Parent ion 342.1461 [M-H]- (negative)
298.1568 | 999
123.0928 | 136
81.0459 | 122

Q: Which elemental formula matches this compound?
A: C18H21N3O4
Q: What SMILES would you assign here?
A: Cc1c(C(=O)NC(C(=O)O)c2ccc3c(c2)CCO3)cnn1C(C)C
Q: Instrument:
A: Bruker timsTOF Pro 2
Q: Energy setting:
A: stepped 20/40/60 eV
Q: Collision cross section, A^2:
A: 196.5
